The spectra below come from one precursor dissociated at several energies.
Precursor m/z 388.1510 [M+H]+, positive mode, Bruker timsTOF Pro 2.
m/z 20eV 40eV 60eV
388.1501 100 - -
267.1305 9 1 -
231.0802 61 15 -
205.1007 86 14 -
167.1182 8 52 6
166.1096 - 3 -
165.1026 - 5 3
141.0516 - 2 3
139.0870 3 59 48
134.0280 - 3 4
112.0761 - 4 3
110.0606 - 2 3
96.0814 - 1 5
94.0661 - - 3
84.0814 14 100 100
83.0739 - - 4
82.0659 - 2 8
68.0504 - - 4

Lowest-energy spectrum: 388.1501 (C17H24F2N3O3S+) on top. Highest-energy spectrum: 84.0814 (C5H10N+) on top.
Formula	C17H23F2N3O3S
Smiles	O=C(NCCc1cc(F)ccc1F)N1CCCC(N2CCCS2(=O)=O)C1
Name	N-[2-(2,5-difluorophenyl)ethyl]-3-(1,1-dioxo-1lambda6,2-thiazolidin-2-yl)piperidine-1-carboxamide
